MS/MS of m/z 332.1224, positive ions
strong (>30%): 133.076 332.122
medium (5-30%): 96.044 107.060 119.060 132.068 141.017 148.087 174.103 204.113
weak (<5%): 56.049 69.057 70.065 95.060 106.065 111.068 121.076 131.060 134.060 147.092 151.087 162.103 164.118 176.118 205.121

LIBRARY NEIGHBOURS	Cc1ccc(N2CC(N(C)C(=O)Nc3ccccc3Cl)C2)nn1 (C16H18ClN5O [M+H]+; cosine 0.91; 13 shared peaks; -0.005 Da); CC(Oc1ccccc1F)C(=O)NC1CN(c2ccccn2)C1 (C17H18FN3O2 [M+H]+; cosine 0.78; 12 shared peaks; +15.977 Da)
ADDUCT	[M+H]+
FORMULA	C17H18FN3OS
PRECURSOR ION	C17H19FN3OS+
GROUPS	amide, thioether, benzene ring, pyridine, aryl fluoride
SMILES	CN(C(=O)CSc1ccc(F)cc1)C1CN(c2ccccn2)C1
INSTRUMENT	Orbitrap ID-X
COLLISION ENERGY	stepped or merged NCE 20/45/60
